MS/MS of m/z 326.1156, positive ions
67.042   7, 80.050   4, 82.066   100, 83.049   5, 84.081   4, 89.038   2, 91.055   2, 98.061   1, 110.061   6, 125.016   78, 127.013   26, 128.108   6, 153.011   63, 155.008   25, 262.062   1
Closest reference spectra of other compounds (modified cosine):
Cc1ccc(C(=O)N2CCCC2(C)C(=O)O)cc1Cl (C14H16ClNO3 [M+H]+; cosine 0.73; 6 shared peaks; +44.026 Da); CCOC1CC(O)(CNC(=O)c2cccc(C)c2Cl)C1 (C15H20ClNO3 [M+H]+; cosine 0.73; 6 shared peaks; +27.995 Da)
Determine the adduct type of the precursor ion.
[M+H]+
What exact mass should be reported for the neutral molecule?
325.1081
Determine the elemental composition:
C16H20ClNO4
Which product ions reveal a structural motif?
125.016 = chlorobenzyl
Give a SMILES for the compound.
O=C(NCC1(O)CC(OCC)C1)C1COc2ccc(Cl)cc21
Which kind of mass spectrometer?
Bruker timsTOF Pro 2
Which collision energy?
40 eV
Collision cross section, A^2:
175.8
